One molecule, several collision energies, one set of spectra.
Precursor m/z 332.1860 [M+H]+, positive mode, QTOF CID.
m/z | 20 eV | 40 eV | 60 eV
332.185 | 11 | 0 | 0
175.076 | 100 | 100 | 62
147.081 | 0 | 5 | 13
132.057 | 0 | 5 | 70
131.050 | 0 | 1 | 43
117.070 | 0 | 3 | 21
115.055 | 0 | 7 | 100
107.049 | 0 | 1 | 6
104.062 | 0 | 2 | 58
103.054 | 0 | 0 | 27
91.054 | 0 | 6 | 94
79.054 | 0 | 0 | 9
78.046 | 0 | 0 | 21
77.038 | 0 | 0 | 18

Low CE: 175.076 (C11H11O2+) most intense. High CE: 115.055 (C9H7+) most intense.
Fragments	175.076 C11H11O2+, 147.081 C10H11O+, 132.057 C9H8O+, 131.050 C9H7O+, 117.070 C9H9+, 115.055 C9H7+, 104.062 C8H8+, 103.054 C8H7+
Formula	C19H25NO4
Smiles	COc1ccc(C(=O)NC2CC(O)C23CCOCC3)cc1C1CC1
